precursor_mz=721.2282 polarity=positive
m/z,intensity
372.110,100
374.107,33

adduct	[2M+Na]+
formula	C17H20ClN3O3
instrument	Bruker timsTOF Pro 2
collision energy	40 eV
ccs	251.9
